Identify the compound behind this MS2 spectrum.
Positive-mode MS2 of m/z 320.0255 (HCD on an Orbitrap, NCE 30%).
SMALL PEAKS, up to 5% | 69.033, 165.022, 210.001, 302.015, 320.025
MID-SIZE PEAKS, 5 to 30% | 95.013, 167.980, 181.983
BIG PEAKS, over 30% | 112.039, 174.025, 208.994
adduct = [M+H]+
formula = C14H10ClN3O2S
smiles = O=C(NNc1nc(-c2ccc(Cl)cc2)cs1)c1ccco1
name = N'-[4-(4-chlorophenyl)-1,3-thiazol-2-yl]-2-furohydrazide
